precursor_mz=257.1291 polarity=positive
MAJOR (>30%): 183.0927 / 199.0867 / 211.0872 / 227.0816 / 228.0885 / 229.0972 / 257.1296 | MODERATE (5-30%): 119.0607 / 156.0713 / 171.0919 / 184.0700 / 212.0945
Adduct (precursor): [M+H]+. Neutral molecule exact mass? 256.1212. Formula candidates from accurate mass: C9H22Cl2N4 (-1.3 ppm), C15H16N2O2 (+2.5 ppm), C13H21O3P (-3.9 ppm), C10H16F4N2O (+7.6 ppm); 18 CHNOPSFCl formulas within 10 ppm. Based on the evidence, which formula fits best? C15H16N2O2. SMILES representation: CCOc1cc(C=C(C)c2cnccn2)ccc1O. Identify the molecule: 2-ethoxy-4-[2-(pyrazin-2-yl)prop-1-en-1-yl]phenol. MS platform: Bruker timsTOF Pro 2. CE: 20/40/60 eV combined. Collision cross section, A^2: 169.8.
